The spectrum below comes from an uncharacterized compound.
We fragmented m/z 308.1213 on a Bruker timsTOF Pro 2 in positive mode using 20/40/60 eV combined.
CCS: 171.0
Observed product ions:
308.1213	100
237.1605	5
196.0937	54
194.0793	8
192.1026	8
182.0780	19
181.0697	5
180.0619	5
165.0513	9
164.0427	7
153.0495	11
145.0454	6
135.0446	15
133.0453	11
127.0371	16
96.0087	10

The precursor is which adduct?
[M+H]+
Determine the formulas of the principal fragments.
196.0937 C11H12F2N+, 182.0780 C10H10F2N+, 127.0371 C7H5F2+
Write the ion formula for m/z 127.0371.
C7H5F2+
How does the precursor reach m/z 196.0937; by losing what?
C4H4N2O2
Suggest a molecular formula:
C15H15F2N3O2
Structural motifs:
amide; tertiary amine; benzene ring; pyrrolidine; aryl fluoride
Any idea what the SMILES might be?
CN1CCC(NC(=O)c2ccon2)C1c1ccc(F)c(F)c1
Give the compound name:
N-[2-(3,4-difluorophenyl)-1-methylpyrrolidin-3-yl]-1,2-oxazole-3-carboxamide
